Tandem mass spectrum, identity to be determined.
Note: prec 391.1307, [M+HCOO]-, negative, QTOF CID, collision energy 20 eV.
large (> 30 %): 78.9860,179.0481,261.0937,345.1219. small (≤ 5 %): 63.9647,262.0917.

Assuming [M+HCOO]-, subtracting the adduct gives 391.1307 - 44.9982 = 346.1325 Da for the neutral.
Of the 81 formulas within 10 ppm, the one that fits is C13H22N4O5S (+4.1 ppm, RDBE 5).
Interpretation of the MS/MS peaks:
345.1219 C13H21N4O5S-, loss of formic acid from the adduct (CH2O2)
261.0937 C10H17N2O4S-, loss of C4H6N2O3
179.0481 C5H11N2O3S-, loss of C9H12N2O4
78.9860 CH3O2S-, loss of C13H20N4O5
Putative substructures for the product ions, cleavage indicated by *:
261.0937 *C1CCC(CN(CC(=O)NCC)S(C)(=O)=O)O1
179.0481 *N(CC(=O)NCC)S(C)(=O)=O
78.9860 *S(C)(=O)=O
Solution: N-ethyl-2-(N-{[(2R,5S)-5-(3-methyl-1,2,4-oxadiazol-5-yl)oxolan-2-yl]methyl}methanesulfonamido)acetamide (C13H22N4O5S), SMILES O=C(CN(CC1CCC(c2nc(C)no2)O1)S(C)(=O)=O)NCC.
